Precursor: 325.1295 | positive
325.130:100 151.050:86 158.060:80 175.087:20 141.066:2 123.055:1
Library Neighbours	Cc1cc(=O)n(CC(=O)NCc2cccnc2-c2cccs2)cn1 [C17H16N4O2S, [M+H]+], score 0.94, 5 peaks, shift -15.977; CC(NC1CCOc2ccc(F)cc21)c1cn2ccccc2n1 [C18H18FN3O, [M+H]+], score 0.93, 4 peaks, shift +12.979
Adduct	[M+H]+
Neutral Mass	324.1222
Formula	C17H16N4O3
Fragments	175.087 C10H11N2O+, 158.060 C10H8NO+, 151.050 C7H7N2O2+
Smiles	Cc1cc(=O)n(CC(=O)NCc2ccc(-c3ccoc3)nc2)cn1
Instrument	Orbitrap ID-X
Collision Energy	NCE 20%
